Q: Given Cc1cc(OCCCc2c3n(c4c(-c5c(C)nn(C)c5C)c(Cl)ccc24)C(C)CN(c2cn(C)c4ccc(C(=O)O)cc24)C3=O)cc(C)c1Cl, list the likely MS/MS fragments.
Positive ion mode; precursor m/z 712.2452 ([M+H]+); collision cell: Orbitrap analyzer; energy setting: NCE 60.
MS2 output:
118.0650 88
131.0729 52
144.0806 54
158.0966 58
171.0919 43
183.0917 40
185.1077 71
199.0867 68
201.0661 49
202.0866 64
213.1026 100
229.0979 60
235.1110 75
270.0802 96
272.0956 44
276.1503 44
286.0751 67
298.1112 42
300.1273 74
312.1277 39
